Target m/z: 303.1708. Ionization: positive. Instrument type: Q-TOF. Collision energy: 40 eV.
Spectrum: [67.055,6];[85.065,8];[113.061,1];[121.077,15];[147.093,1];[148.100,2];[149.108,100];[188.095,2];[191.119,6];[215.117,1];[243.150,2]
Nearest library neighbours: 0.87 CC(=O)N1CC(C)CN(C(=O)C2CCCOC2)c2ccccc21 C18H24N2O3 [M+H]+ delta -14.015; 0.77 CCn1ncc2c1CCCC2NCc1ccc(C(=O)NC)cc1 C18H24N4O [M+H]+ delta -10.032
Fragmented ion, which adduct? [M+H]+
Mass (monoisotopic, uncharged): 302.1630
MolecularFormula: C17H22N2O3
Annotated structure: CC(=O)N1CCCN(C(=O)C2CCCOC2)c2ccccc21
